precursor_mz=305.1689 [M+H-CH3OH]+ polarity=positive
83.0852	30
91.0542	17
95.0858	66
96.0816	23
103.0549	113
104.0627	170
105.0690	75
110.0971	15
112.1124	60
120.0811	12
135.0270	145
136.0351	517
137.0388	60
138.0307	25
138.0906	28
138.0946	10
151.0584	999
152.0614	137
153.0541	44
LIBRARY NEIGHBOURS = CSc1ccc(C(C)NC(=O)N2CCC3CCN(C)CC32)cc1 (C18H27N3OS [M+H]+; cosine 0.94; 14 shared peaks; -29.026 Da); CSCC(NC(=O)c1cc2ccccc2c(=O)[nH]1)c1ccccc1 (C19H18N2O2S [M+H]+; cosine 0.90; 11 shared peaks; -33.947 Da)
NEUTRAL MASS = 336.1871
CANDIDATE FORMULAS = C18H28N2O2S (+2.0 ppm), C15H27ClF2N4 (-4.1 ppm), C16H27F3N2S (+9.3 ppm), C8H23F3N8O3 (+9.9 ppm); 32 CHNOPSFCl formulas within 10 ppm
FORMULA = C18H28N2O2S
FRAGMENTS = 151.0584 C9H11S+, 136.0351 C8H8S+, 135.0270 C8H7S+, 104.0627 C8H8+, 103.0549 C8H7+
NAME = 4-methoxy-4-methyl-N-[(1R)-1-[4-(methylsulfanyl)phenyl]ethyl]azepane-1-carboxamide
SMILES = COC1(C)CCCN(C(=O)NC(C)c2ccc(SC)cc2)CC1
INSTRUMENT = Bruker timsTOF Pro 2
COLLISION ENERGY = 40 eV
CCS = 175.7
